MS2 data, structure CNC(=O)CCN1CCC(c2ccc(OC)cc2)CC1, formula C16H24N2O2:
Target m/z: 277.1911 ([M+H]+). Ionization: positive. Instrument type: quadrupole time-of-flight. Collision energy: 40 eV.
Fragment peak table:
m/z intensità assegnazione
70.066 0.17 C4H8N+
91.055 0.04 C7H7+
118.042 0.03 C8H6O+
121.066 0.14 C8H9O+
133.065 1.00 C9H9O+
146.074 0.04 C10H10O+
161.097 0.26 C11H13O+
204.139 0.54 C13H18NO+
